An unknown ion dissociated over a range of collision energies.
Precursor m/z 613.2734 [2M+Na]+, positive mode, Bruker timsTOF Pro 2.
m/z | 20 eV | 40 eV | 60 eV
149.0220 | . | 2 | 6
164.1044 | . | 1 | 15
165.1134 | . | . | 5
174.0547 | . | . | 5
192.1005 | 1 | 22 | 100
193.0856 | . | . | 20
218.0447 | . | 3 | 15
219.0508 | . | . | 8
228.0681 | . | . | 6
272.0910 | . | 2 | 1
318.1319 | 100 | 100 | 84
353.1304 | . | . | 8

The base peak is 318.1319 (C15H21NNaO5+) when the collision energy is low and 192.1005 (C9H15NNaO2+) when it is high.
Question: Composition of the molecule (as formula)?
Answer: C15H21NO5
Question: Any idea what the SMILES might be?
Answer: CCOC1CC(NC(=O)c2coc(C)c2)(C(=O)O)C1(C)C
